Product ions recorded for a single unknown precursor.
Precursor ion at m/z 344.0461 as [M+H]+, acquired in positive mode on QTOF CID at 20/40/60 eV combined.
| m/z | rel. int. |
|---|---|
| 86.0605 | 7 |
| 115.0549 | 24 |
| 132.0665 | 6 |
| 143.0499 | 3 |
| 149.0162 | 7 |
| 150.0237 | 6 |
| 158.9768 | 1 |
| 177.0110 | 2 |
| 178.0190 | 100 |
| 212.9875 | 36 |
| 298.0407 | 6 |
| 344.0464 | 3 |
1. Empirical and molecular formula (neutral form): C15H15Cl2NO4
2. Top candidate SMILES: C1OCCN(C(=O)C2CC2c2cccc(Cl)c2Cl)C1C(=O)O
